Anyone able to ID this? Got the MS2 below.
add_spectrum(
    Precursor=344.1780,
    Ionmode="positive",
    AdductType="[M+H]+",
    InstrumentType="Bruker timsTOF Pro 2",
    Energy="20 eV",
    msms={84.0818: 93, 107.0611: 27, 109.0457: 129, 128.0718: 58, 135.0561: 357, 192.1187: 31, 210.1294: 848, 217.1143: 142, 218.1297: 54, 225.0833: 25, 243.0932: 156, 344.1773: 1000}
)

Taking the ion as [M+H]+, the neutral mass is 344.1780 - 1.0073 = 343.1707 Da.
The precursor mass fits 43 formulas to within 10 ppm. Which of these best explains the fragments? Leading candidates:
C16H23F2N3O3 -0.1 ppm, 83%
C19H22FN3O2 +3.3 ppm, 100%
C12H19F2N9O +7.8 ppm, 97%
C14H25N5O3S +8.5 ppm, 93%
m/z 128.0718 unexplained by C12H19F2N9O; explained by C19H22FN3O2 as C6H10NO2+.
C19H22FN3O2 was retained as the molecular formula: +3.3 ppm, RDBE 10, best fragment agreement.
Assign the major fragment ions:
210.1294 C12H17FNO+, loss of C7H6N2O
192.1187 C12H15FN+, loss of C7H8N2O2
128.0718 C6H10NO2+, loss of C13H13FN2
109.0457 C7H6F+, loss of C12H17N3O2; fluorobenzyl
84.0818 C5H10N+, loss of C14H13FN2O2; tetrahydropyridinium (piperidine type)
With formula C19H22FN3O2, the structure that explains the spectrum is O=C(c1c[nH]nc1C1CC1)N1CCCC(OCc2ccccc2F)C1.
